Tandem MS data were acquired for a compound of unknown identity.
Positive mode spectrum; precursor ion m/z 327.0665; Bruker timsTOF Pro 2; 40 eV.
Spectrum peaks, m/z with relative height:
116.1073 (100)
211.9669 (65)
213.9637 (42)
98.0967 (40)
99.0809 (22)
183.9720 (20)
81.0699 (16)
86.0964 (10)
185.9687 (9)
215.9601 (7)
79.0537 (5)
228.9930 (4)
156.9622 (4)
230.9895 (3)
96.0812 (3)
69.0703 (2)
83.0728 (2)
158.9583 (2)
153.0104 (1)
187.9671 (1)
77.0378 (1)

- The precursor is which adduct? [M+H]+
- What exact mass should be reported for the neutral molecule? 326.0589
- formula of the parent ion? C15H17Cl2N2O2+
- Lost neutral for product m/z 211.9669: C6H13NO
- Formula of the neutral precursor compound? C15H16Cl2N2O2
- Unsaturation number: 8
- Functional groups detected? amide; benzene ring; indole; aryl chloride
- Report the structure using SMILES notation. CC1(C)OCCC1NC(=O)c1[nH]c2ccc(Cl)cc2c1Cl
